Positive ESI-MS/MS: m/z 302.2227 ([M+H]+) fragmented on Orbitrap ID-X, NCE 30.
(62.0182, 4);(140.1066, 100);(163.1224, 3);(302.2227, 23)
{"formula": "C18H27N3O", "fragments": "163.1224 C10H15N2+, 140.1066 C8H14NO+", "rdbe": "7", "smiles": "O=C(NCCN1CCN(c2ccccc2)CC1)C1CCCC1"}
